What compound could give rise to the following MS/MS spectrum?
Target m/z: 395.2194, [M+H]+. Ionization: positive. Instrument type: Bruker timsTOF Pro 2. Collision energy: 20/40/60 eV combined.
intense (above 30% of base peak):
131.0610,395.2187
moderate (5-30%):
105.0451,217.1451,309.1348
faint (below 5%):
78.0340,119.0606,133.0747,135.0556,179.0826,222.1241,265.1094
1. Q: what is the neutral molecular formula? C21H26N6O2
2. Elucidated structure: n1c(CN2CCN(C(=O)c3n[nH]c4c3CC(C)OC4C)CC2)cn2ccccc12
